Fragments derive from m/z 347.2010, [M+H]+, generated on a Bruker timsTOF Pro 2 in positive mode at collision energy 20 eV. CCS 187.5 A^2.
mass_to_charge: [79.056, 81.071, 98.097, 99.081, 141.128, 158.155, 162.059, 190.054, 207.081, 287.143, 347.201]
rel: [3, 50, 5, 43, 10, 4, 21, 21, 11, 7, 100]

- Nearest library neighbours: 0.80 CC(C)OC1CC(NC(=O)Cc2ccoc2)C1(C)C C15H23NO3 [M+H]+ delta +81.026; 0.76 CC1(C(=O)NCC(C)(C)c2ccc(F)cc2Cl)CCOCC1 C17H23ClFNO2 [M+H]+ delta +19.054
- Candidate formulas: C11H25F3N6O3 (-0.9 ppm), C16H30N2O4S (+3.2 ppm), C12H23F5N6 (+9.5 ppm); 36 CHNOPSFCl formulas within 10 ppm
- What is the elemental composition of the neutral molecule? C16H30N2O4S
- Formula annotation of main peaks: 190.054 C7H12NO3S+; 99.081 C6H11O+; 81.071 C6H9+
- Proposed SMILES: CC1(C)C(NC(=O)C2CCN(S(C)(=O)=O)CC2)CC1OC(C)C
- Which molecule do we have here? N-[2,2-dimethyl-3-(propan-2-yloxy)cyclobutyl]-1-methanesulfonylpiperidine-4-carboxamide
